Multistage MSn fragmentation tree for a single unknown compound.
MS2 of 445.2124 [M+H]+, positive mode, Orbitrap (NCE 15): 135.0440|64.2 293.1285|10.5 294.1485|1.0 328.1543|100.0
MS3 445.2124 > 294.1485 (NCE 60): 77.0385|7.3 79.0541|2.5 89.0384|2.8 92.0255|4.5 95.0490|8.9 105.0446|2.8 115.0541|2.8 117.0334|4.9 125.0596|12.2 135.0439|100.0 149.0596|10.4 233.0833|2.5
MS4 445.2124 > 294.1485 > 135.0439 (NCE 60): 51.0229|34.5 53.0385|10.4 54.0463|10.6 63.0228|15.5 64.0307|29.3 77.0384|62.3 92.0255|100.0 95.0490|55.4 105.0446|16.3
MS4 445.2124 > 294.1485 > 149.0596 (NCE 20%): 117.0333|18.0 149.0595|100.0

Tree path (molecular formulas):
C27H29N2O4+ -(C8H9NO2)-> C19H20NO2+ -(C11H13N)-> C8H7O2+
C27H29N2O4+ -(C8H9NO2)-> C19H20NO2+ -(C10H11N)-> C9H9O2+
1. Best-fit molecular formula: C27H28N2O4
2. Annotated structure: CCOc1ccc(C(CNC(=O)c2ccc(OC)cc2)c2c[nH]c3ccccc23)cc1OC
